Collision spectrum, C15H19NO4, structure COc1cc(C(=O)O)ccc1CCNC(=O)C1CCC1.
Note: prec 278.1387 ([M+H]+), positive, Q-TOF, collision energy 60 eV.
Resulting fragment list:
77.039 <100>, 103.055 <63>, 79.054 <48>
91.054 <31>, 105.070 <27>, 118.041 <11>
90.047 <8>
